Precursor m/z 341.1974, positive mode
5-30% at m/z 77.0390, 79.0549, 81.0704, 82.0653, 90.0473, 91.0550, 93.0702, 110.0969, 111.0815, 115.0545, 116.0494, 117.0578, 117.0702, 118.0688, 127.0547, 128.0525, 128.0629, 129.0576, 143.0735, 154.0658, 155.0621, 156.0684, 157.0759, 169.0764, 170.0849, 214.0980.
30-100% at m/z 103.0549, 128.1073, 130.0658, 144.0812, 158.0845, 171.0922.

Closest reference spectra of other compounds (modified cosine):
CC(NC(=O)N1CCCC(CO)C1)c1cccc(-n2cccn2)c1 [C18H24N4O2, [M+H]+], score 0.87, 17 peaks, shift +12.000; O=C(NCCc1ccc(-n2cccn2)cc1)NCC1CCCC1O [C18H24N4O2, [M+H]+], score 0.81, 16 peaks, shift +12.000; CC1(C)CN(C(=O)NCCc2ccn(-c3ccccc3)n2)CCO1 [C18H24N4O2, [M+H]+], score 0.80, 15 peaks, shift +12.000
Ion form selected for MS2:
[M+H]+
Molecular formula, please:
C19H24N4O2
Degree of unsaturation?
10
Proposed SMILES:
O=C(NCCc1ccc(-n2cccn2)cc1)N1CCC2(CCOC2)C1
Instrument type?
Bruker timsTOF Pro 2
Energy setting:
60 eV
CCS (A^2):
173.4
